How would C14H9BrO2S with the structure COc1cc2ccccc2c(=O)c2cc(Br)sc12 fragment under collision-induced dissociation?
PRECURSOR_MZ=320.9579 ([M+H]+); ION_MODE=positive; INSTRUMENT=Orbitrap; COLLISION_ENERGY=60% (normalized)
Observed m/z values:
171.0260:73 182.0181:100 184.0348:22 199.0209:100 214.0447:47 277.9400:28 288.9323:28
